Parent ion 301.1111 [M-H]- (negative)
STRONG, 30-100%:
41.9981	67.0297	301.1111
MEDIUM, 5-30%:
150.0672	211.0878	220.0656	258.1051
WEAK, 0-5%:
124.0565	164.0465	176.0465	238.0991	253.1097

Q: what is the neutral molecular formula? C15H15FN4O2. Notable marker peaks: 41.9981 = cyanate. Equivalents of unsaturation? 10. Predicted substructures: imide, urea, benzene ring, pyrazole, aryl fluoride. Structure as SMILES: Cc1ccc(F)c(N2C(=O)NC(C)(Cn3cccn3)C2=O)c1. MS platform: Orbitrap ID-X. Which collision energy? NCE 20/30/60 merged.
